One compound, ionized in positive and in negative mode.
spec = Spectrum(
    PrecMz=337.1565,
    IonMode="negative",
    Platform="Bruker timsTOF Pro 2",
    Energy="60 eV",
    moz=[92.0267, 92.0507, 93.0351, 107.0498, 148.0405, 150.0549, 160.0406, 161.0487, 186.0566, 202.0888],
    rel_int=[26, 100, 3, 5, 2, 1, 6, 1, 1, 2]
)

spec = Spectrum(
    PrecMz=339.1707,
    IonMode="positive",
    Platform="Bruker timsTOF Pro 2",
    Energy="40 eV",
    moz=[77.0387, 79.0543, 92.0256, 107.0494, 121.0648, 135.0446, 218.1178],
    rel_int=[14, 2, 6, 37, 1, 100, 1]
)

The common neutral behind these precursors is 338.1638 from 337.1565 as [M-H]-, 338.1634 from 339.1707 as [M+H]+.
- Top-ranked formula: C20H22N2O3
- Label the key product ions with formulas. from the [M-H]- precursor, 160.0406 C9H6NO2-, 107.0498 C7H7O-, 92.0507 C6H6N-, 92.0267 C6H4O-
- SMILES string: COc1cccc(C(=O)N2CCC(C(=O)Nc3ccccc3)CC2)c1
